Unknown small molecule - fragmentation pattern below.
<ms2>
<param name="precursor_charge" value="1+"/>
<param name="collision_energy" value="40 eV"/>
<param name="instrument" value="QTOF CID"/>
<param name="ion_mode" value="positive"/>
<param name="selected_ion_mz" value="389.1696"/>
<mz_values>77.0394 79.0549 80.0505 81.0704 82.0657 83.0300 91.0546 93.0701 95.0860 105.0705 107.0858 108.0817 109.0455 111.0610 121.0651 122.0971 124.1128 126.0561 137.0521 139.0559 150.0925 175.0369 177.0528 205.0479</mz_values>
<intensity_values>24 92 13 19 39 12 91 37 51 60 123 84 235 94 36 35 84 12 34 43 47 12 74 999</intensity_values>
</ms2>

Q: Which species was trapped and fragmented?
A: [M+H]+
Q: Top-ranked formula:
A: C18H23F3N2O4
Q: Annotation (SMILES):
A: COc1cccc(OC(F)(F)F)c1CNC(=O)N1CCC(O)(C2CC2)CC1
